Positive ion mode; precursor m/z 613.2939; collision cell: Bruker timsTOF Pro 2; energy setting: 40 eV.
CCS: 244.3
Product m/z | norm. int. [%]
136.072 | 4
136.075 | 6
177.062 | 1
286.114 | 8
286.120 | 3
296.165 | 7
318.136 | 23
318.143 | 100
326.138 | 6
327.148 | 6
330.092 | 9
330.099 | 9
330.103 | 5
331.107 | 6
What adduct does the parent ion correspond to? [2M+Na]+
Empirical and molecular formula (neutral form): C14H21N3O4
Give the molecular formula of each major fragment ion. 318.143 C14H21N3NaO4+
Best-matching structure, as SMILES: CCCn1cc(C(=O)N2CCCC2(COC)C(=O)O)cn1
